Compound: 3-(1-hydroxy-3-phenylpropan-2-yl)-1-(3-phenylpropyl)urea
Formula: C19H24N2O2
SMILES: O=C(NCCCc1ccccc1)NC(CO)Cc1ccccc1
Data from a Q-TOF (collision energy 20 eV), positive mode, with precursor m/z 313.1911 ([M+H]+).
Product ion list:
Low [below 5%]: 313.1910	134.0971 | Mid [5-30%]: 91.0548 | High [above 30% of base peak]: 152.1076	117.0704
